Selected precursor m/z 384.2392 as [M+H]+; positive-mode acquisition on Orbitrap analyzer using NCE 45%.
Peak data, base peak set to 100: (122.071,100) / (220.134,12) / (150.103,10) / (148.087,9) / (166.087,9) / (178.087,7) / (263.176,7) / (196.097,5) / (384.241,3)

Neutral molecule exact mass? 383.2321. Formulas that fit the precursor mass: C21H29N5O2 (-0.5 ppm), C13H33N7O4S (+1.2 ppm), C16H30ClN9 (+1.7 ppm), C16H32F3N5S (-2.9 ppm), C14H34FN7S2 (+4.7 ppm); 17 CHNOPSFCl formulas within 5 ppm. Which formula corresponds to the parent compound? C21H29N5O2.
